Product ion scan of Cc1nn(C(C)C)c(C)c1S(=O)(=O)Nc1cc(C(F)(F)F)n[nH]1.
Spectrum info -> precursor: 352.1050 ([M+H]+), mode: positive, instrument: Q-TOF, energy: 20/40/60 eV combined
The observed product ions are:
95.0608 163 C5H7N2+
96.0683 231
97.0764 717 C5H9N2+
159.0231 280 C5H7N2O2S+
244.0810 176
310.0588 521 C9H11F3N5O2S+
352.1062 999 C12H17F3N5O2S+
CCS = 176.2
